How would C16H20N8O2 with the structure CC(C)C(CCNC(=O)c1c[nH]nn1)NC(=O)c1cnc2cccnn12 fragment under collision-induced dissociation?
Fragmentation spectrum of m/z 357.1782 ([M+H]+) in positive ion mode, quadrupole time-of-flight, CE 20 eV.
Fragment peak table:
120.056 (10%) [C6H6N3+]; 145.052 (3%) [C7H5N4+]; 146.037 (11%) [C7H4N3O+]; 195.125 (9%) [C9H15N4O+]; 210.125 (3%); 217.109 (5%) [C11H13N4O+]; 230.068 (7%); 238.130 (5%) [C10H16N5O2+]; 244.156 (69%) [C13H18N5+]; 245.140 (100%) [C13H17N4O+]; 329.173 (5%); 357.179 (22%) [C16H21N8O2+]
